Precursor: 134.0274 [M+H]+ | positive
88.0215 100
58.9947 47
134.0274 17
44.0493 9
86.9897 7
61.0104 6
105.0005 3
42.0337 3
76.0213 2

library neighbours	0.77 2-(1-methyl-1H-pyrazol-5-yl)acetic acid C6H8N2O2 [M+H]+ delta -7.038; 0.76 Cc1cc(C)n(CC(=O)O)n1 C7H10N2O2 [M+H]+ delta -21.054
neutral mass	133.0197
formula	C4H7NO2S
class	Organic acids and derivatives > Carboxylic acids and derivatives
groups	carboxylic acid, secondary amine, thioether
smiles	O=C(O)C1CSCN1
name	Timonacic
instrument	Orbitrap ID-X
collision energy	merged NCE 20/30/60
